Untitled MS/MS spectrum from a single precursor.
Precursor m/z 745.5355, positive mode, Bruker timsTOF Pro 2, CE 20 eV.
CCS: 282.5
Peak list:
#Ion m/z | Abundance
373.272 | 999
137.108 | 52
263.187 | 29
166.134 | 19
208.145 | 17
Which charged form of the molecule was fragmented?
[2M+H]+
Based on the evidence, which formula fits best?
C20H32N6O
Putative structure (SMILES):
Cc1nn(C)c(C)c1C1C(CNCc2cnn(CC(C)C)c2)CC(=O)N1C
